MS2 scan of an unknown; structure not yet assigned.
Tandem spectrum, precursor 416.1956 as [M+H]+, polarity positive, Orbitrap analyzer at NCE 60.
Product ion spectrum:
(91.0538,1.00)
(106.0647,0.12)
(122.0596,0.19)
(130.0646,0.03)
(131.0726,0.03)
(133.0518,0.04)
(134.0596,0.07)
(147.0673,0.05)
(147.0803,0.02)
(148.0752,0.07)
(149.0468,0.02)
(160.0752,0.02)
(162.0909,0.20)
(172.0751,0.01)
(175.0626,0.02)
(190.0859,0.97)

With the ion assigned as [M+H]+, the free molecule has mass 416.1956 - 1.0073 = 415.1883.
Entry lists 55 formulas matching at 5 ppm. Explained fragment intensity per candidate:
C20H25F4N3O2 +0.1 ppm, 100%
C19H26N7O2P -0.6 ppm, 100%
C25H25N3O3 -3.1 ppm, 100%
Tied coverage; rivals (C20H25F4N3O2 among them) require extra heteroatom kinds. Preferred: C25H25N3O3, -3.1 ppm, RDBE 15.
Top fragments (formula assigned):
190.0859 C11H12NO2+, loss of C14H14N2O
162.0909 C10H12NO+, loss of C15H14N2O2
122.0596 C7H8NO+, loss of C18H18N2O2
106.0647 C7H8N+, loss of C18H18N2O3
91.0538 C7H7+, loss of C18H19N3O3; benzyl/tropylium
Conclusion: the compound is c1ccccc1CN(C(=O)NC1CC(=O)N(c2ccc(OC)cc2)C1)c1ccccc1, formula C25H25N3O3.
